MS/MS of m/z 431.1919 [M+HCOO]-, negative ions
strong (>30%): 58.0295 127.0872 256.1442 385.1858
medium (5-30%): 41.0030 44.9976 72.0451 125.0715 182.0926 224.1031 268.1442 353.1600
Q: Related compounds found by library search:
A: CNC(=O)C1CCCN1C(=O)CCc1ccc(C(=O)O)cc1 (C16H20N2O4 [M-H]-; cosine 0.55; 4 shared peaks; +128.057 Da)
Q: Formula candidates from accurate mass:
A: C20H29ClF2N2O (+0.1 ppm), C10H24F2N10O4 (-3.4 ppm), C20H26N4O4 (-4.4 ppm); 39 CHNOPSFCl formulas within 5 ppm
Q: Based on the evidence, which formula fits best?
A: C20H26N4O4
Q: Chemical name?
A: (S)-methyl 2-(4-(3-(1H-indol-3-yl)propanoyl)piperazine-1-carboxamido)propanoate
Q: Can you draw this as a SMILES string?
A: COC(=O)C(C)NC(=O)N1CCN(C(=O)CCc2c[nH]c3ccccc23)CC1
Q: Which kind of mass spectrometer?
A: Orbitrap ID-X, MSn scans merged into one pseudo-MS2
Q: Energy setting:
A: merged NCE 15/20/40/60
